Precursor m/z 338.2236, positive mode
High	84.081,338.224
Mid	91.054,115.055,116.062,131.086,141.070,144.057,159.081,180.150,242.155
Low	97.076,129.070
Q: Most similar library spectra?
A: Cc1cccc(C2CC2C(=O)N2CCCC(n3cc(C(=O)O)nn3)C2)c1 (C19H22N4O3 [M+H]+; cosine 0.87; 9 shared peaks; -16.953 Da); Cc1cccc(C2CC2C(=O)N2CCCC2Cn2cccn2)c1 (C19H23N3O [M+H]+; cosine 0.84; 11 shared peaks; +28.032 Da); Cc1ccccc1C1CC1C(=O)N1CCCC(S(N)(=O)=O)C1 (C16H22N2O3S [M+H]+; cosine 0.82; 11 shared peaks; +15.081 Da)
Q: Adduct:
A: [M+H]+
Q: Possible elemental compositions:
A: C21H27N3O (+2.7 ppm), C11H28FN9S (-2.7 ppm), C16H33FNO3P (-5.6 ppm), C14H32N3O4P (+9.7 ppm); 17 CHNOPSFCl formulas within 10 ppm
Q: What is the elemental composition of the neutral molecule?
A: C21H27N3O
Q: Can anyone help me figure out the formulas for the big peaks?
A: 242.155 C16H20NO+, 159.081 C11H11O+, 144.057 C8H6N3+, 141.070 C11H9+, 131.086 C10H11+, 115.055 C9H7+, 91.054 C7H7+, 84.081 C5H10N+
Q: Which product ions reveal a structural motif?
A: 91.054 = benzyl/tropylium; 84.081 = tetrahydropyridinium (piperidine type)
Q: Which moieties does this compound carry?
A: amide; benzene ring; piperidine; pyrazole
Q: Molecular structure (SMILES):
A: Cc1cccc(C2CC2C(=O)N2CCCC(n3nc(C)cc3C)C2)c1
Q: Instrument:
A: Bruker timsTOF Pro 2
Q: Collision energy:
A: 20/40/60 eV combined
Q: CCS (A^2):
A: 185.4
